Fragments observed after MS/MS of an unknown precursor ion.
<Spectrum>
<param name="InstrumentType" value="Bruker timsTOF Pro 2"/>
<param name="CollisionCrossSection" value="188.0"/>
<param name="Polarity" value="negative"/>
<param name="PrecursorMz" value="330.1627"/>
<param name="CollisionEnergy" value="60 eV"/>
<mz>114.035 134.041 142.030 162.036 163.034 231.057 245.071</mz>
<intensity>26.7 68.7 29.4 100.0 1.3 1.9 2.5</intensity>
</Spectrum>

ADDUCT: [M-H]-
FORMULA: C18H22FN3O2
SMILES: CC1CN(C(C)C)CC1NC(=O)c1cc(=O)[nH]c2cc(F)ccc12
